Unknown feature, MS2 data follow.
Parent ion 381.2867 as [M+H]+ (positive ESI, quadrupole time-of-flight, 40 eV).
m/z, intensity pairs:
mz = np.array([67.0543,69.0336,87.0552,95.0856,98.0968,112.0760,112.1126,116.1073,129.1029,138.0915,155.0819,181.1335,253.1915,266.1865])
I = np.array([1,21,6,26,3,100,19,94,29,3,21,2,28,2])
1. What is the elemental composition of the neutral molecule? C20H36N4O3
2. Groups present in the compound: amide, tertiary amine, urea, morpholine
3. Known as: N-{2-[({[1-(2,2-dimethylmorpholin-4-yl)cyclohexyl]methyl}carbamoyl)amino]ethyl}cyclopropanecarboxamide
4. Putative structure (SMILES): CC1(C)CN(C2(CNC(=O)NCCNC(=O)C3CC3)CCCCC2)CCO1
